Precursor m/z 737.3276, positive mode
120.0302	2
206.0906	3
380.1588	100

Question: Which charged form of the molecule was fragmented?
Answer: [2M+Na]+
Question: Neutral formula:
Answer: C19H23N3O4
Question: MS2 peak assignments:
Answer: 380.1588 C19H23N3NaO4+; 206.0906 C8H13N3NaO2+
Question: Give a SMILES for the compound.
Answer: O(C)C1CC(c2nnc(C)o2)N(C(=O)COc2ccc3c(c2)CCC3)C1
Question: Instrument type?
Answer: Bruker timsTOF Pro 2
Question: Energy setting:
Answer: stepped 20/40/60 eV
Question: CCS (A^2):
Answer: 262.6
